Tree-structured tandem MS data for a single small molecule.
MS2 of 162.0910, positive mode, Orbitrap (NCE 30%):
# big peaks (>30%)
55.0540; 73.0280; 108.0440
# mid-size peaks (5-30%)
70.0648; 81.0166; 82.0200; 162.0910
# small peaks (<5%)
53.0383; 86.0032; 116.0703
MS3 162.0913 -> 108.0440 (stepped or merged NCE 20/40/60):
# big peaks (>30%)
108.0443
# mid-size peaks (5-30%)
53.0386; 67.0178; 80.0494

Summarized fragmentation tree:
C10H12NO+ -(C4H6)-> C6H6NO+
Which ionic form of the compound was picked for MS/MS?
[M+H-H2O]+
What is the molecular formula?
C10H13NO2
Enter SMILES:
Cc1c(C(=O)O)ccn1CC1CC1
